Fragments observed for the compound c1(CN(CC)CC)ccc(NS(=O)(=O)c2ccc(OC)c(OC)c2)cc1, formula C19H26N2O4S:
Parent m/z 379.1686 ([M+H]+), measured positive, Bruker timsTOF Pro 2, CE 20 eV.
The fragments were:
peakList <- data.frame(mz = c(74.0964, 201.0220, 306.0800, 308.0786),
  rel_int = c(6, 9, 100, 8),
  label = c("C4H12N+", "C8H9O4S+", "C15H16NO4S+", NA))
